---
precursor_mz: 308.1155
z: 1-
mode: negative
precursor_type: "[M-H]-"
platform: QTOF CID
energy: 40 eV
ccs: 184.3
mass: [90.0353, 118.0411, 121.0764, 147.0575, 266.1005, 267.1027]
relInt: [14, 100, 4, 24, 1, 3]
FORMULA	C16H15N5O2
SMILES	CC(=O)Nc1ccc(C)cc1NC(=O)c1cnn2ncccc12
NAME	N-(2-acetamido-5-methylphenyl)pyrazolo[1,5-b]pyridazine-3-carboxamide
